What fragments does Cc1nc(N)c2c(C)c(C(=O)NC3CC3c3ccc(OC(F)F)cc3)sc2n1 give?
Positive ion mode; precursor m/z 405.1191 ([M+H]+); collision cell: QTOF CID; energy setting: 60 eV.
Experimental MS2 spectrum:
strong (>30%): 137.017 178.044 206.039
medium (5-30%): 110.006 115.054 133.065 139.013 163.033 165.012 180.049 204.060 205.057
Collision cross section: 177.5
